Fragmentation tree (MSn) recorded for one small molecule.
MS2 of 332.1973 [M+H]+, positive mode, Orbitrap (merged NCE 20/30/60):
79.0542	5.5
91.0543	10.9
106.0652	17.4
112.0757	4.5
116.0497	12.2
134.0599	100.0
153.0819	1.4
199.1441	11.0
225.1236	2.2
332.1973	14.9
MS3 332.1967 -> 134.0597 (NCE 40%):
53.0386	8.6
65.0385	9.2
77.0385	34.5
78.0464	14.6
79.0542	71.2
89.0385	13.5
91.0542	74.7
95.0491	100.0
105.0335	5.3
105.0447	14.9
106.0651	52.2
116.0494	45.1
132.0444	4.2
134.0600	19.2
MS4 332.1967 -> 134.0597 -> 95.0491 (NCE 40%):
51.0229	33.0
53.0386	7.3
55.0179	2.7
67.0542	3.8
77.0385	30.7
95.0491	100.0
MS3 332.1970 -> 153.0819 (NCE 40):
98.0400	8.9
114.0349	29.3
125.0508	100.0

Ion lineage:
C18H26N3O3+ -(C10H18N2O2)-> C8H8NO+ -(C2HN)-> C6H7O+
1. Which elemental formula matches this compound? C18H25N3O3
2. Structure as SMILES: CNc1ccccc1C(=O)N1CCC(C(=O)N2CCOCC2)CC1
